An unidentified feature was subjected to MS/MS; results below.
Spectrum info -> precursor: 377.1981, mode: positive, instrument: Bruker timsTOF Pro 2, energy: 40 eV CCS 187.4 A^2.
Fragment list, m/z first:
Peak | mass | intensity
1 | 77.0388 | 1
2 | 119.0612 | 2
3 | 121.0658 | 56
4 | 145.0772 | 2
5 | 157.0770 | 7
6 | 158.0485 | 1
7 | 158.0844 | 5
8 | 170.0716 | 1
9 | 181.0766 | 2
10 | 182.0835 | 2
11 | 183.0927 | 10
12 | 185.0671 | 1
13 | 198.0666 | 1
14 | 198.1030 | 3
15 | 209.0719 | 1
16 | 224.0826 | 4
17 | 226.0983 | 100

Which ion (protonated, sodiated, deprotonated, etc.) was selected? [M+H]+. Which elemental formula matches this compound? C22H24N4O2. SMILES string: COc1ccc(CN(C)C(=O)Nc2c3c(nn2-c2ccccc2)CCC3)cc1.
